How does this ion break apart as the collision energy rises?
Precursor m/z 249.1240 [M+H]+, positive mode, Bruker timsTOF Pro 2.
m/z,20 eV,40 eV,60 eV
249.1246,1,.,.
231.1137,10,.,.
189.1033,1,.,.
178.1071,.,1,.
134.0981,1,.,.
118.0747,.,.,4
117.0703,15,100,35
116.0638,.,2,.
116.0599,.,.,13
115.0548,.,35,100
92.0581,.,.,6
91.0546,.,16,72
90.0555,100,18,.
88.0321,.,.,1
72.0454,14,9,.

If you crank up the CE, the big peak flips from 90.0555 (C3H8NO2+) to 115.0548 (C9H7+).
Q: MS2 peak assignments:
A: 231.1137 C13H15N2O2+; 117.0703 C9H9+; 115.0548 C9H7+; 91.0546 C7H7+; 90.0555 C3H8NO2+; 72.0454 C3H6NO+
Q: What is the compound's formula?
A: C13H16N2O3
Q: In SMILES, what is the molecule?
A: O=C(O)CCNC(=O)NC1Cc2ccccc2C1
